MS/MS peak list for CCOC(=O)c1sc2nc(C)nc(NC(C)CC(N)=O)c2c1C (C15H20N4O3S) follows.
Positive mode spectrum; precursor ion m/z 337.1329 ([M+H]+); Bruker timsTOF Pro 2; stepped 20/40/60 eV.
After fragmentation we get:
<mz_array>337.134 250.066 278.097 224.050 207.023 183.023 223.055 309.103</mz_array>
<intensity_array>100 66 30 23 19 11 9 8</intensity_array>
<ion>"C15H21N4O3S+" "C11H12N3O2S+" "C13H16N3O2S+" "C9H10N3O2S+" "C9H7N2O2S+" "" "C10H11N2O2S+" "C13H17N4O3S+"</ion>
